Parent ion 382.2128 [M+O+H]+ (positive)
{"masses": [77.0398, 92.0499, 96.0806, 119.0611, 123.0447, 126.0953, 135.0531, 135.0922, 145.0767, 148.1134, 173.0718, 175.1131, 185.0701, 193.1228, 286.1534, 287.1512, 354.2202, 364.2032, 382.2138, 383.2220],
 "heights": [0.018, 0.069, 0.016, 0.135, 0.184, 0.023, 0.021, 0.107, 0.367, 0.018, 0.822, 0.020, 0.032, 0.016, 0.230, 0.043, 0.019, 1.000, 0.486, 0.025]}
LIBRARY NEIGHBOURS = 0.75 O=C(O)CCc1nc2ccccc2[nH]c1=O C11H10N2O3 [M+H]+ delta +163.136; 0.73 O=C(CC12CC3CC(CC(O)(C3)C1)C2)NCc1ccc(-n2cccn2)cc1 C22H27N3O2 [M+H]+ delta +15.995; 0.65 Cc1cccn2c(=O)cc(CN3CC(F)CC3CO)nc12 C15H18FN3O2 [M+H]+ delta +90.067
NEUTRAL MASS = 365.2103
FORMULA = C22H27N3O2
NEUTRAL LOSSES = H2O (water) to 364.2032
SMILES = c1c(CN2CCCCCC2c2ccc(CC)o2)nc2c(C)cccn2c1=O
INSTRUMENT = Bruker timsTOF Pro 2
COLLISION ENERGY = stepped 20/40/60 eV
CCS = 198.0
